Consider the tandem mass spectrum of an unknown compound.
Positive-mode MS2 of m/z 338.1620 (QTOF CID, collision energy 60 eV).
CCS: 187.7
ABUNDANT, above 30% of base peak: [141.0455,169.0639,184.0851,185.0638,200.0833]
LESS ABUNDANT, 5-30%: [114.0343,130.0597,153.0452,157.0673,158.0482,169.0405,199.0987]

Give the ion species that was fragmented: [M+H]+. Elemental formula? C18H19N5O2. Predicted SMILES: CCN1CC(c2nc(-c3cc(NC)nc4ccccc34)no2)CC1=O.
